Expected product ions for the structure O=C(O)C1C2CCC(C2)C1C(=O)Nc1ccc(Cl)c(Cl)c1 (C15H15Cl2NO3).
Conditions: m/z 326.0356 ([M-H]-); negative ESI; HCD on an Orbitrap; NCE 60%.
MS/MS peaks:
123.9952 5
124.0159 5
159.9717 100
165.0548 8
282.0447 3
